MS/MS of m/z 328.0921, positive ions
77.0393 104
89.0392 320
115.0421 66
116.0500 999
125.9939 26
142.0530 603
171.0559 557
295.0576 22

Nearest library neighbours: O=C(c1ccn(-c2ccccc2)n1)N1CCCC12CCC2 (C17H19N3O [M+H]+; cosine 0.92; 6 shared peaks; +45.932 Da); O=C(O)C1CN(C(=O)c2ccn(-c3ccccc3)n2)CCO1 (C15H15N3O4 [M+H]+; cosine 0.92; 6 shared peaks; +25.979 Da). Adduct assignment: [M+H]+. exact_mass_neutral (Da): 327.0842. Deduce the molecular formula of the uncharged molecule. C17H14FN3OS. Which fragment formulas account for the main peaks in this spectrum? 171.0559 C10H7N2O+; 142.0530 C9H6N2+. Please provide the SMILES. CSc1ccc(NC(=O)c2ccn(-c3ccccc3)n2)cc1F. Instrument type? Bruker timsTOF Pro 2. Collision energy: 60 eV. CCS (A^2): 263.6.
